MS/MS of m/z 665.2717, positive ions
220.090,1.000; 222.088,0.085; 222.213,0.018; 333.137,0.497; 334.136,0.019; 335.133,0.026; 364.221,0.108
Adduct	[2M+H]+
Formula	C16H20N4O2S
Fragments	220.090 C11H14N3S+
Rdbe	9
Smiles	CC(C)(c1ccccc1)c1nnc(NC(=O)C(C)NC(C)=O)s1
Instrument	Bruker timsTOF Pro 2
Collision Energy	40 eV
Ccs	259.0
